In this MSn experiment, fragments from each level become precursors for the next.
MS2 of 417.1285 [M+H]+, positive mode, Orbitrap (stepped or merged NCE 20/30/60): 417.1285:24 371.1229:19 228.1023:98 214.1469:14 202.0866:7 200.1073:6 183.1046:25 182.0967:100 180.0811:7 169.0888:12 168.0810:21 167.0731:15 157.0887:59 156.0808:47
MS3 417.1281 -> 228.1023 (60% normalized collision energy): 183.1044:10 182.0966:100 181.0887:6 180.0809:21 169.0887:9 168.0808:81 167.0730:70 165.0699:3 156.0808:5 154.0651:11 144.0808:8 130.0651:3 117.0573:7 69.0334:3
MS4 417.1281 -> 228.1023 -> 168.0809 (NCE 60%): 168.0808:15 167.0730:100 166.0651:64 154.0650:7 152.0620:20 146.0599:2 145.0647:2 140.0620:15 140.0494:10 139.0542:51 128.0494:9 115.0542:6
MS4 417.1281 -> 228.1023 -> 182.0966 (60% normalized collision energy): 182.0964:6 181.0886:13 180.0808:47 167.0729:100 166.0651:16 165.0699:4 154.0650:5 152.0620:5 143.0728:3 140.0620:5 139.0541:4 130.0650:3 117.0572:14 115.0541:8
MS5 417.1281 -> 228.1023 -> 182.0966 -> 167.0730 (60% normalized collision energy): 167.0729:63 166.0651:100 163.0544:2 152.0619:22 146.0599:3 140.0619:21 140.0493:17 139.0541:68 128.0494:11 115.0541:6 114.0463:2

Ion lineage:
C21H22FN2O4S+ -(C7H8FNO2S)-> C14H14NO2+ -(C2H4O2)-> C12H10N+
C21H22FN2O4S+ -(C7H8FNO2S)-> C14H14NO2+ -(CH2O2)-> C13H12N+ -(CH3)-> C12H9N+
Question: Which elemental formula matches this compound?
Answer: C21H21FN2O4S
Question: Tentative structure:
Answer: CN(C1CCc2c(CC(=O)O)c3ccccc3n2C1)S(=O)(=O)c1ccc(F)cc1
